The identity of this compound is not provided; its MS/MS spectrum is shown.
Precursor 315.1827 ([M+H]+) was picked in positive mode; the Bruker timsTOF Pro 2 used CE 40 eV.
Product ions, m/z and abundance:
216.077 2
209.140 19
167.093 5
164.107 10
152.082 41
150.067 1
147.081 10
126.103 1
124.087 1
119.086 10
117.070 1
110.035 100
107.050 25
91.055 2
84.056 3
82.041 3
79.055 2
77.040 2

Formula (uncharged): C17H22N4O2
Proposed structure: CC1CN(C(=O)Nc2ccn(C(C)C)n2)Cc2ccccc2O1
